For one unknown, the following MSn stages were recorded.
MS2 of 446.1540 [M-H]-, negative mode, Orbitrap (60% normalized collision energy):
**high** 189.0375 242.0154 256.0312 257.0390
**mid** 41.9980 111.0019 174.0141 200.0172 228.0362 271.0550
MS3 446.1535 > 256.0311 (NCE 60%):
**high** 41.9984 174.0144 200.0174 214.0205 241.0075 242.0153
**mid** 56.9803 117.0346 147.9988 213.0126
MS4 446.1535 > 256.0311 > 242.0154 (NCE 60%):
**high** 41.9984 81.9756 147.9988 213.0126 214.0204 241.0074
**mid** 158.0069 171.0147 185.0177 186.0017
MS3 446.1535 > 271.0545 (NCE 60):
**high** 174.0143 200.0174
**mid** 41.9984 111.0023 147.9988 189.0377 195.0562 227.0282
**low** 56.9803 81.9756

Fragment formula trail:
C25H24N3O3S- -(C12H16NO)-> C13H8N2O2S- -(CH2)-> C12H6N2O2S-
C25H24N3O3S- -(C11H13NO)-> C14H11N2O2S-
FORMULA: C25H25N3O3S
SMILES: CCc1cccc(CC)c1NC(=O)Cn1cnc2scc(-c3ccc(OC)cc3)c2c1=O
